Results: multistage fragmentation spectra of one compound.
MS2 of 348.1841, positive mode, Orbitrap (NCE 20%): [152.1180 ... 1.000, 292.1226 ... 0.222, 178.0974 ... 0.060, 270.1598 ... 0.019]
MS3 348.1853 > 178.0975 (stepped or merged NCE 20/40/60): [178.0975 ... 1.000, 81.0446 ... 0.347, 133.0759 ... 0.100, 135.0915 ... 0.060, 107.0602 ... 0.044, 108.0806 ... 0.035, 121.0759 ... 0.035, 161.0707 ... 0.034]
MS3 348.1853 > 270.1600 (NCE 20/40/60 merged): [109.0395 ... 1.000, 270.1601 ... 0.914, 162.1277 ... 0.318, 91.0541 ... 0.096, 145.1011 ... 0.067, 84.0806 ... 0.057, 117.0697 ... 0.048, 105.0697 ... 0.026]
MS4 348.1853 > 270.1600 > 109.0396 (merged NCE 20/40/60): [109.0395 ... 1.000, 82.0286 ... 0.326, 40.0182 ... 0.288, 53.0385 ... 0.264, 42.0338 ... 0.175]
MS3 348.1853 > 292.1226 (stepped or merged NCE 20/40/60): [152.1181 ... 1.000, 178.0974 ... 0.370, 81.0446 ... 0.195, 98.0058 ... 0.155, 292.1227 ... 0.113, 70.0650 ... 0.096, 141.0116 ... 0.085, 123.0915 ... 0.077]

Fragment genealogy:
C17H26N5OS+ -(C8H14N2S)-> C9H12N3O+
C17H26N5OS+ -(C4H8)-> C13H18N5OS+
{"adduct": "[M+H]+", "formula": "C17H25N5OS", "smiles": "CC(C)(C)n1cncc1C1CCCN(C(=O)NCc2nccs2)C1"}
